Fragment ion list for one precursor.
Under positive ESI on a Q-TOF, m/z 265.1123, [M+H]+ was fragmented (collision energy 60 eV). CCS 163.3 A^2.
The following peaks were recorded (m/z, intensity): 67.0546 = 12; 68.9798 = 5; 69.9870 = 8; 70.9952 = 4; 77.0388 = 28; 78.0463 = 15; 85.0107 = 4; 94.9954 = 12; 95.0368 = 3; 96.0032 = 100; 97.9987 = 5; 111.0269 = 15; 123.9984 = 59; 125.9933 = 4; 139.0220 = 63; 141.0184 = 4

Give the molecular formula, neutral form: C12H16N4OS. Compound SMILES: CCc1ccc(C(=O)NCc2nncn2CC)s1.
